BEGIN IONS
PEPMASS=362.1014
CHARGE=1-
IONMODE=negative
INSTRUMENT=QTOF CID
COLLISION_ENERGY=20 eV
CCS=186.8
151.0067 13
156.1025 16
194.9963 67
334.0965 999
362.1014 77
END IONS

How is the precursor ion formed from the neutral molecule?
[M-H]-
Formula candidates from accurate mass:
C22H18FNOS (-1.8 ppm), C16H18ClN5O3 (-3.1 ppm), C17H13F4N5 (-5.6 ppm), C17H16ClF2N5 (+6.7 ppm), C10H24ClFN5O2PS (+7.1 ppm); 103 CHNOPSFCl formulas within 10 ppm
Chemical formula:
C16H18ClN5O3
Substructures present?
carboxylic acid, amide, benzene ring, piperidine, aryl chloride
Putative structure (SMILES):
O=C(O)CCC1CCCCN1C(=O)c1ccc(-n2cnnn2)cc1Cl
